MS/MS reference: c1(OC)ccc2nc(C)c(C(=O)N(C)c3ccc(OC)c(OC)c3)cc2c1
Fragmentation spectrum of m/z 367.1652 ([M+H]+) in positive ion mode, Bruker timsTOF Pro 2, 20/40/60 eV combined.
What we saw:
(367.1673 100.0) [C21H23N2O4+] | (172.0767 46.8) [C11H10NO+] | (200.0715 22.9) [C12H10NO2+] | (158.0607 9.6) [C10H8NO+] | (157.0530 8.1) [C10H7NO+] | (129.0580 6.9) [C9H7N+] |
(351.1349 4.0) [C20H19N2O4+] | (202.0876 3.8) [C12H12NO2+] | (115.0552 3.2) | (145.0655 3.1) | (130.0654 3.0) [C9H8N+]
Ion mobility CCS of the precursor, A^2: 187.4
